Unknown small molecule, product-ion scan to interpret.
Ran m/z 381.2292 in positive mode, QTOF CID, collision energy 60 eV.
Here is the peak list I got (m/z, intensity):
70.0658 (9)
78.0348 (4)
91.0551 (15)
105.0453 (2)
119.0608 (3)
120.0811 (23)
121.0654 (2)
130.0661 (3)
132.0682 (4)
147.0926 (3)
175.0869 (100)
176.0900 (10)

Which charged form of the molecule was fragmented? [M+H]+
Monoisotopic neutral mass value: 380.2212
What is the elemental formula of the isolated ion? C22H29N4O2+
Label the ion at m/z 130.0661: C9H8N+
Notable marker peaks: 91.0551 = benzyl/tropylium; 70.0658 = pyrrolinium (proline/pyrrolidine immonium)
Suggest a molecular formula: C22H28N4O2
How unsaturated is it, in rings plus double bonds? 11
Detected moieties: amide; methoxy; tertiary amine; aniline nitrogen; benzene ring; pyridine; piperazine
Suggested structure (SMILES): O=C(c1ccc(N2CCCC2)nc1)N1CCN(Cc2ccccc2OC)CC1
